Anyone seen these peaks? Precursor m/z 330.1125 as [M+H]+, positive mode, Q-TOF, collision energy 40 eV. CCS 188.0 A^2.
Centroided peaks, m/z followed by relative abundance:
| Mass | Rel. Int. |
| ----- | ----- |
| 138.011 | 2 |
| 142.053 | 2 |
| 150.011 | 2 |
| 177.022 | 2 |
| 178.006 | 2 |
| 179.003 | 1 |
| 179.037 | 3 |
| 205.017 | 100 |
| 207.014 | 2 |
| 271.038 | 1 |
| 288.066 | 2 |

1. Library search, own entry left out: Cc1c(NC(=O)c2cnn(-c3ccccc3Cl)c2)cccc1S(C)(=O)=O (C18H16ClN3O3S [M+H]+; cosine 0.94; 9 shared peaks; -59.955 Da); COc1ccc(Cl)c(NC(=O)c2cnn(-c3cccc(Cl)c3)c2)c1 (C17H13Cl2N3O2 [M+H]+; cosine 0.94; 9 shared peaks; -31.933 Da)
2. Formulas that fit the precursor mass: C9H15F4N7S (+2.0 ppm), C16H16ClN5O (+2.7 ppm), C15H21Cl2N3O (-2.9 ppm), C16H15F4NO2 (+4.0 ppm), C13H19F4NO2S (-6.2 ppm); 62 CHNOPSFCl formulas within 10 ppm
3. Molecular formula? C16H16ClN5O
4. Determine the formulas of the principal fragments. 205.017 C10H6ClN2O+; 179.037 C9H8ClN2+
5. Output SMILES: n1(CCC)cc(NC(=O)c2cnn(-c3ccccc3Cl)c2)cn1
6. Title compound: 1-(2-chlorophenyl)-N-(1-propyl-1H-pyrazol-4-yl)-1H-pyrazole-4-carboxamide
